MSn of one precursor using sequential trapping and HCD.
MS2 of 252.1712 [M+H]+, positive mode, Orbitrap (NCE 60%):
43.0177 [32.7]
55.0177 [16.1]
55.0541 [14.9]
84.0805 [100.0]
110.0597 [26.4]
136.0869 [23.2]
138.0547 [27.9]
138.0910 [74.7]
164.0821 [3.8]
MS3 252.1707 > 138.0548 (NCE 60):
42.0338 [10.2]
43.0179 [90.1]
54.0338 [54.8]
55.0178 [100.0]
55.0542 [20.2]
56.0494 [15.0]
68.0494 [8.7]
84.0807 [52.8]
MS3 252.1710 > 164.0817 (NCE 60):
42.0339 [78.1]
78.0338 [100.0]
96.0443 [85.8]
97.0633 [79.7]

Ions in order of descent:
C13H22N3O2+ -(C6H14N2)-> C7H8NO2+
C13H22N3O2+ -(C5H12O)-> C8H10N3O+
{"formula": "C13H21N3O2", "smiles": "CNCC1CCCN1C(=O)CCc1cc(C)on1"}
